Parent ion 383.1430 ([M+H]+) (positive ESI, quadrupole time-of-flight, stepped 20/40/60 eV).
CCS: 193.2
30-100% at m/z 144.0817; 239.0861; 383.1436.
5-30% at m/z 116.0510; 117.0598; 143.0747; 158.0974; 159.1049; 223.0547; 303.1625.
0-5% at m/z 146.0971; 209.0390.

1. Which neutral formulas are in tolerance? C11H18ClF3N10 (+0.2 ppm), C21H22N2O3S (+1.6 ppm), C21H25ClF2S (+6.2 ppm), C21H19FN2O4 (+7.4 ppm); 125 CHNOPSFCl formulas within 10 ppm
2. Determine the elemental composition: C21H22N2O3S
3. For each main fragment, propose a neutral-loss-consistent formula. 303.1625 C21H21NO+, 159.1049 C11H13N+, 158.0974 C11H12N+, 146.0971 C10H12N+, 144.0817 C10H10N+
4. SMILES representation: CC1Cc2cc(S(N)(=O)=O)ccc2N1CCOc1cccc2ccccc12
5. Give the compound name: 2-methyl-1-[2-(naphthalen-1-yloxy)ethyl]-2,3-dihydro-1H-indole-5-sulfonamide
